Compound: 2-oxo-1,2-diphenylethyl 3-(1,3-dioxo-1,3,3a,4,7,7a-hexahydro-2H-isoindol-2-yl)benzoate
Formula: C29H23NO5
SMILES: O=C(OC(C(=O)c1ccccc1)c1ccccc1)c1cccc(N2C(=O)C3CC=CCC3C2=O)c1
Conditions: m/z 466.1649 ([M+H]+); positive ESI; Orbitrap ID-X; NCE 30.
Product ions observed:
strong (>30%): 167.0850 195.0797
medium (5-30%): 105.0332
